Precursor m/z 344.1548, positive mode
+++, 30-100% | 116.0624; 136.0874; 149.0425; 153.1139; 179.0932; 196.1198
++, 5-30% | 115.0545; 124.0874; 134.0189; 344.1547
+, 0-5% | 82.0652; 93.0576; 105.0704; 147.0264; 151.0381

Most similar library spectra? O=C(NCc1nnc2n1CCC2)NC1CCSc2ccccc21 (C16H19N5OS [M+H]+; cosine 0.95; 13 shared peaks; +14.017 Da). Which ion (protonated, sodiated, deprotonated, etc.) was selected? [M+H]+. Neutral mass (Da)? 343.1467. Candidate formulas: C13H24ClF2N3O3 (+0.3 ppm), C15H28Cl2FNO2 (-1.7 ppm), C17H21N5OS (+2.5 ppm), C14H25N5OS2 (-7.4 ppm), C17H18FN5O2 (+8.9 ppm); 49 CHNOPSFCl formulas within 10 ppm. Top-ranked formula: C17H21N5OS. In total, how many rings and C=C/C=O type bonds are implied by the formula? 10. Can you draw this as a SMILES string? C1(NC(=O)NCc2nnc3n2CCCC3)CCSc2ccccc21. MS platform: Bruker timsTOF Pro 2. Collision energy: stepped 20/40/60 eV. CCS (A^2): 182.3.
